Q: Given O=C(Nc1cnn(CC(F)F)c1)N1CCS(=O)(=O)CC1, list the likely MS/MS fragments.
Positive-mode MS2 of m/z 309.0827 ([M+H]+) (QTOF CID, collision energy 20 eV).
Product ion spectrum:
* pico m/z 136.0435, int. 85 [C4H10NO2S+]
* pico m/z 138.0393, int. 5
* pico m/z 162.0228, int. 12 [C5H8NO3S+]
* pico m/z 174.0482, int. 100 [C6H6F2N3O+]
* pico m/z 309.0836, int. 46 [C10H15F2N4O3S+]
Ion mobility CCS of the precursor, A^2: 173.4
